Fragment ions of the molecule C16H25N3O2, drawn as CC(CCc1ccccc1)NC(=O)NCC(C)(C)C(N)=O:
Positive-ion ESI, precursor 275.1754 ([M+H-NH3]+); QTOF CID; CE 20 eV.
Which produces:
idx	mz	rel_int	ion
1	72.0808	0.29	C4H10N+
2	91.0544	0.21	C7H7+
3	98.0599	0.02	C5H8NO+
4	100.0759	1.00	C5H10NO+
5	133.1019	0.03	C10H13+
6	143.0819	0.31	C6H11N2O2+
7	247.1811	0.28	C15H23N2O+
8	275.1756	0.50	C16H23N2O2+
CCS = 161.8
